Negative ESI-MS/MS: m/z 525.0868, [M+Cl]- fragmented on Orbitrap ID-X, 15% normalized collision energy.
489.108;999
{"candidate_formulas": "C24H21F3N2O4S (0.0 ppm), C17H16ClF5N10 (+1.2 ppm), C17H25ClF2N2O10 (+1.7 ppm); 242 CHNOPSFCl formulas within 5 ppm", "formula": "C24H21F3N2O4S", "neutral_losses": "ClH (hydrogen chloride) to 489.108", "smiles": "O=C(Cn1cc(S(=O)(=O)N2CCCC2)ccc1=O)c1ccc(-c2cccc(C(F)(F)F)c2)cc1", "name": "TBOPP"}
